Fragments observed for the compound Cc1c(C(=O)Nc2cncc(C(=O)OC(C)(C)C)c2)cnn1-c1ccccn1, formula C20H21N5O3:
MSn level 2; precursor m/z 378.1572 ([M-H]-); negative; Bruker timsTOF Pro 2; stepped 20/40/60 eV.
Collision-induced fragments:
378.158 100
93.046 46
193.099 41
158.073 22
136.028 16
92.039 15
137.036 14
322.095 10
184.051 9
119.025 4
117.046 3
Ion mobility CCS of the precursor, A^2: 204.4
